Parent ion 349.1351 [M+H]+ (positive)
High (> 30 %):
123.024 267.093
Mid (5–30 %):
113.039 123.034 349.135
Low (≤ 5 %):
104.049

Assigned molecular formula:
C21H17FN2O2
Exercise: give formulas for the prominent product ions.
267.093 C16H12FN2O+, 123.024 C7H4FO+
Substructures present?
amide; benzene ring; furan; aryl fluoride
Annotation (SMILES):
Cc1ccc(C2CC(c3ccccc3)=NN2C(=O)c2ccc(F)cc2)o1
What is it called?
1-(4-fluorobenzoyl)-5-(5-methyl-2-furyl)-3-phenyl-4,5-dihydro-1H-pyrazole
Which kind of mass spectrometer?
Orbitrap ID-X
Energy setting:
stepped or merged NCE 15/20/60
